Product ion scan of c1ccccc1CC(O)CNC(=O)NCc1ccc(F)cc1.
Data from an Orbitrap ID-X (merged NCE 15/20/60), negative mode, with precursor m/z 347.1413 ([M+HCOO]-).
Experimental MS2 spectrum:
44.998|999
84.009|52 C3H2NO2-
209.072|124
283.124|59 C17H16FN2O-
301.135|217 C17H18FN2O2-
347.140|79
